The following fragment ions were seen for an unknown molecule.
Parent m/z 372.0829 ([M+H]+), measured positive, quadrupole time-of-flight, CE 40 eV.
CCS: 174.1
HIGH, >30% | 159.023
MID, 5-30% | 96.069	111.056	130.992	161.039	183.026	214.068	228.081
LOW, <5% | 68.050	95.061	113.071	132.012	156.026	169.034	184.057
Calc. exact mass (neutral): 371.0751. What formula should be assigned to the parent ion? C15H16F2N3O4S+. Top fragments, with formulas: 96.069 C5H8N2+; 68.050 C4H6N+. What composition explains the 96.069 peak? C5H8N2+. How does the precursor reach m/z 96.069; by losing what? C10H8F2NO4S. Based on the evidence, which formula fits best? C15H15F2N3O4S. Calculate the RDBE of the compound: 9. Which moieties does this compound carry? sulfonamide; benzene ring; pyrrolidine; pyrazole; aryl fluoride. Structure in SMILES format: O=S(=O)(c1cnn(CC)c1)N1CC2Oc3c(F)ccc(F)c3OC2C1.
